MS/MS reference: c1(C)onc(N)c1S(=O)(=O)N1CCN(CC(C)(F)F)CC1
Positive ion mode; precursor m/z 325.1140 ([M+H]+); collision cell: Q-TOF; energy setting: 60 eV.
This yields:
m/z	Relative
70.0667	38
82.0663	34
84.0692	45
99.0927	448
102.0722	946
122.0784	999
CCS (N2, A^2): 167.4
